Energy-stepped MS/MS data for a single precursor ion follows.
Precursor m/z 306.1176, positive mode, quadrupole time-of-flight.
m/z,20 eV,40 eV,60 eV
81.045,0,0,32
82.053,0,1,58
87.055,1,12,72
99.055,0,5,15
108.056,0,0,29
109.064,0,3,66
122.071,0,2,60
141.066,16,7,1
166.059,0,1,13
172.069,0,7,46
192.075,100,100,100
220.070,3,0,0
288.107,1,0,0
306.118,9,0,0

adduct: [M+H]+
formula: C11H14F3N5O2
smiles: O=C1NCCN1C(=O)C(C)Nc1ccn(CC(F)(F)F)n1
